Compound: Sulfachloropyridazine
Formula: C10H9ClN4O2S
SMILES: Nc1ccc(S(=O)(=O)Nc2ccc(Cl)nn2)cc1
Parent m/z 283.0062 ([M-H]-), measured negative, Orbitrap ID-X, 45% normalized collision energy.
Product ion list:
-----
(41.014,5)
(50.003,70)
(63.011,4)
(63.962,29)
(65.014,11)
(77.014,60)
(92.025,100)
(92.050,14)
(98.988,13)
(105.045,9)
(107.037,6)
(128.001,97)
(154.053,5)
(155.061,7)
(156.012,92)
(156.056,6)
(183.067,4)
(196.018,8)
(283.005,78)
-----
